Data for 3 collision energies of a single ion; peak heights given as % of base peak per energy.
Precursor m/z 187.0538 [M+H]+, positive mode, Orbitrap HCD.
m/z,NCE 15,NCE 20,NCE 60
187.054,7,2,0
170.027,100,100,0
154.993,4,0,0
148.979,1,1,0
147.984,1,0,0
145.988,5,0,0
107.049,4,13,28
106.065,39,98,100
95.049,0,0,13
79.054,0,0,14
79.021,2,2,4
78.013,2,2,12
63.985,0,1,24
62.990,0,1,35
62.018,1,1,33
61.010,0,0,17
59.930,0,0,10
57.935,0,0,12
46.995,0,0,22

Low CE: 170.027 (C7H8NO2S+) most intense. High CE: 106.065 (C7H8N+) most intense.
Q: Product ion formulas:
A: 170.027 C7H8NO2S+; 106.065 C7H8N+; 79.054 C6H7+; 63.985 H2NOS+
Q: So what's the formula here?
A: C7H10N2O2S
Q: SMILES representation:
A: NCc1ccc(S(N)(=O)=O)cc1
Q: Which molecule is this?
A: mafenide
